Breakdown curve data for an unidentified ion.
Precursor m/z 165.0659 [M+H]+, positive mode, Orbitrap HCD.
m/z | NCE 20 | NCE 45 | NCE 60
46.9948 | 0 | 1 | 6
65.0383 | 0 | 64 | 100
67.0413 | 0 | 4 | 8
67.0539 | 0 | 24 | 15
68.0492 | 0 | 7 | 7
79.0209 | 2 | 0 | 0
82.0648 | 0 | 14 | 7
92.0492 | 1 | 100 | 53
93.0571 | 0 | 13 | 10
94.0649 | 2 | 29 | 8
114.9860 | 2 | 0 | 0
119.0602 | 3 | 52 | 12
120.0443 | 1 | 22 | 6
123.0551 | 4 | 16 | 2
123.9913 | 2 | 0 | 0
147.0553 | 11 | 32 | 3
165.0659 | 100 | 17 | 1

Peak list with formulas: 147.0553 C8H7N2O+; 123.0551 C6H7N2O+; 119.0602 C7H7N2+. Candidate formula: C8H8N2O2. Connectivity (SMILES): C1CC1c1ncncc1C(=O)O.
